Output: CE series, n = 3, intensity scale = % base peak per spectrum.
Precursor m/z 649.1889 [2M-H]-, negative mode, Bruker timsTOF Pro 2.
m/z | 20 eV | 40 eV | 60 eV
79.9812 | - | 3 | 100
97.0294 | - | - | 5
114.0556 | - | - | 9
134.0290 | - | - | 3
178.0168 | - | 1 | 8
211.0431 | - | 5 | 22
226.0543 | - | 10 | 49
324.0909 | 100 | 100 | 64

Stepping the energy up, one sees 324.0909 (C15H18NO5S-) lose its lead to 79.9812 (H2NO2S-).
- Fragment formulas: 324.0909 C15H18NO5S-; 226.0543 C10H12NO3S-; 211.0431 C10H11O3S-; 79.9812 H2NO2S-
- State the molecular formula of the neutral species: C15H19NO5S
- Connectivity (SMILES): O=C(O)C1CC(NS(=O)(=O)CCc2ccc3c(c2)CCO3)C1
